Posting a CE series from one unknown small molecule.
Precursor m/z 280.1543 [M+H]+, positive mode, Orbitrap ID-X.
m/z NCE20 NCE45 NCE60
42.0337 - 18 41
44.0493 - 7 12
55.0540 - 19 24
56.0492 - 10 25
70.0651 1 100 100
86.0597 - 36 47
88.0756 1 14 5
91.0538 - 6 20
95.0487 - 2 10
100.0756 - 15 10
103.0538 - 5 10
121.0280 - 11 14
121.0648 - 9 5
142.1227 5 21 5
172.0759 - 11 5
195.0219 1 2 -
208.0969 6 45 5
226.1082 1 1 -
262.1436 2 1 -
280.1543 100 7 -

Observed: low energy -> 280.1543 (C15H22NO4+) base peak; high energy -> 70.0651 (C4H8N+) base peak.
FORMULA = C15H21NO4
SMILES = CCC1COCCN1CCOc1cccc(C(=O)O)c1
